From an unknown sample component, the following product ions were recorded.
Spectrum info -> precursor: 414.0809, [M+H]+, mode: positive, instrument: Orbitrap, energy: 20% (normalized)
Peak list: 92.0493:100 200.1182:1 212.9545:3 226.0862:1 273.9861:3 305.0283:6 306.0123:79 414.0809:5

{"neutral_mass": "413.0739", "precursor_ion": "C20H21BrN3O2+", "fragments": "306.0123 C14H13BrNO2+; 305.0283 C14H14BrN2O+; 92.0493 C6H6N+", "formula": "C20H20BrN3O2", "rdbe": "12", "groups": "methoxy; secondary amine; benzene ring; pyridine; aryl bromide", "smiles": "COc1cc(CNCc2ccccn2)cc(Br)c1OCc1cccnc1", "name": "N-[3-bromo-5-methoxy-4-(3-pyridinylmethoxy)benzyl]-N-(2-pyridinylmethyl)amine"}
